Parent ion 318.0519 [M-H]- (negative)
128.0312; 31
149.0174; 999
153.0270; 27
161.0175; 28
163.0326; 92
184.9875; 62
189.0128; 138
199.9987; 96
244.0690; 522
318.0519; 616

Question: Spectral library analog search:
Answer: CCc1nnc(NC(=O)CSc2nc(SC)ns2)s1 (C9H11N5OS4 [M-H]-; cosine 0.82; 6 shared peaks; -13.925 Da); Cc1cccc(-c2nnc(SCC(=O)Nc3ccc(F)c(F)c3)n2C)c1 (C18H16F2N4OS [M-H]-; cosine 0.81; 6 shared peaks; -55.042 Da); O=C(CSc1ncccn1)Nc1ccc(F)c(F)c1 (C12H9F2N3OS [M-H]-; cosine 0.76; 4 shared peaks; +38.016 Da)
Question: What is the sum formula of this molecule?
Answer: C15H11F2N3OS
Question: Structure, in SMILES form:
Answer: O=C(CSc1ncc2ccccn12)Nc1ccc(F)c(F)c1
Question: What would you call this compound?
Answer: N-(3,4-difluorophenyl)-2-{imidazo[1,5-a]pyridin-3-ylsulfanyl}acetamide
Question: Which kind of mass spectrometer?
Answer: Bruker timsTOF Pro 2
Question: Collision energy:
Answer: 20 eV
Question: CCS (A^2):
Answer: 176.4
